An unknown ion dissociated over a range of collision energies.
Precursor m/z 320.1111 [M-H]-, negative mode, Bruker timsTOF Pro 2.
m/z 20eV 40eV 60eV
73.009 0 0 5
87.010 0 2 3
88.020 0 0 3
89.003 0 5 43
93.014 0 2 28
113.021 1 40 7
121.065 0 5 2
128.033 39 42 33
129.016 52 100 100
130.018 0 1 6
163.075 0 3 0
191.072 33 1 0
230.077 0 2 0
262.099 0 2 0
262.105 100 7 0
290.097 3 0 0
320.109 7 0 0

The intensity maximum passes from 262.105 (C15H14F2NO-) at low energy to 129.016 (C6H3F2O-) at high energy.
Identify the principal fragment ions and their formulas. 262.105 C15H14F2NO-, 191.072 C11H11O3-, 129.016 C6H3F2O-, 113.021 C6H3F2-, 93.014 C6H2F-, 89.003 C6HO-. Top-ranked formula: C17H17F2NO3. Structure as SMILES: COCc1cccc(CNC(=O)COc2cc(F)cc(F)c2)c1.
